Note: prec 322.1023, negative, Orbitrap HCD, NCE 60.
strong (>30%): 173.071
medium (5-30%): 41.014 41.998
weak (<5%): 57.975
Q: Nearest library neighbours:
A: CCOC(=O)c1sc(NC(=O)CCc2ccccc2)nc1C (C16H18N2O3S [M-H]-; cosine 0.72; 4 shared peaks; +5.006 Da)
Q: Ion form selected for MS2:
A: [M-H]-
Q: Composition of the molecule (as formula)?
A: C18H17N3OS
Q: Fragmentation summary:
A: 41.998 CNO-
Q: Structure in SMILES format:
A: Cc1ccccc1-c1nnc(NC(=O)CCc2ccccc2)s1
